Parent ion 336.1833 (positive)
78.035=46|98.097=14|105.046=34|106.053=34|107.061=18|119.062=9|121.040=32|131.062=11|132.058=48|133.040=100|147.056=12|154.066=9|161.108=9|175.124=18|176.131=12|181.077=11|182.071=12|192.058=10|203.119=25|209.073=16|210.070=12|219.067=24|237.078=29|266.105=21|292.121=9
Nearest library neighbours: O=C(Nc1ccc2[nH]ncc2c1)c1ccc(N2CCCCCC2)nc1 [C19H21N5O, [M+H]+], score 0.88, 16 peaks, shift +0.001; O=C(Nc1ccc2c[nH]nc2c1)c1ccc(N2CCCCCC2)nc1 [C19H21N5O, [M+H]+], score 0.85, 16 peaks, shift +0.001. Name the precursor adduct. [M+H]+. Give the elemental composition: C19H21N5O. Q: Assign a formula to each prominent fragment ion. 237.078 C13H9N4O+, 203.119 C12H15N2O+, 133.040 C7H5N2O+, 132.058 C7H6N3+, 121.040 C6H5N2O+, 106.053 C6H6N2+, 105.046 C6H5N2+, 78.035 C5H4N+. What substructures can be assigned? amide, benzene ring, pyridine, piperidine, pyrazole. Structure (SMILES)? CC1CCN(c2ccc(C(=O)Nc3ccc4[nH]ncc4c3)cn2)CC1. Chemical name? N-(1H-indazol-5-yl)-6-(4-methylpiperidin-1-yl)pyridine-3-carboxamide. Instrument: Bruker timsTOF Pro 2. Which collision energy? 60 eV. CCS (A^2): 191.5.
